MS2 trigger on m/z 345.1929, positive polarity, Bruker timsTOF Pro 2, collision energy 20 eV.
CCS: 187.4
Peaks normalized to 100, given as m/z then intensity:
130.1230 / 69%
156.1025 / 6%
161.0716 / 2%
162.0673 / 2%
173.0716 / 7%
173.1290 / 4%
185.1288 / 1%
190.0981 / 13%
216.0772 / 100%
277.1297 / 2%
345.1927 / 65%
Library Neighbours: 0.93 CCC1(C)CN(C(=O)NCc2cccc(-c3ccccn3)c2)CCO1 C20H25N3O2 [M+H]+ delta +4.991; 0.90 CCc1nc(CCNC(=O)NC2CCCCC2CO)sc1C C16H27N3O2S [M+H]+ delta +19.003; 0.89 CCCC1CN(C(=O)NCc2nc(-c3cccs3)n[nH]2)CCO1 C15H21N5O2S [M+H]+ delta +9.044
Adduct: [M+H]+
Candidate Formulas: C12H30Cl2N6O (-0.6 ppm), C10H26ClFN8O2 (+1.4 ppm), C18H24N4O3 (+2.3 ppm), C15H25F5N2O (-9.0 ppm), C16H23F3N4O (+9.4 ppm); 41 CHNOPSFCl formulas within 10 ppm
Formula: C18H24N4O3
Rdbe: 9
Smiles: CCC1(C)CN(C(=O)NCCc2nnc(-c3ccccc3)o2)CCO1
